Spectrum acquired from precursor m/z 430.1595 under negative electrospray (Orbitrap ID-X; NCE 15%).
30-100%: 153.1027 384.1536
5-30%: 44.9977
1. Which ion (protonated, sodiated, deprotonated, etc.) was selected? [M+HCOO]-
2. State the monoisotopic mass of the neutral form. 385.1613
3. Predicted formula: C18H22F3N3O3
4. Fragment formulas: 384.1536 C18H21F3N3O3-; 153.1027 C8H13N2O-
5. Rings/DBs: 8
6. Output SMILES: O=C(NC1CC1)C1CCCN1C(=O)NCCc1ccc(OC(F)(F)F)cc1
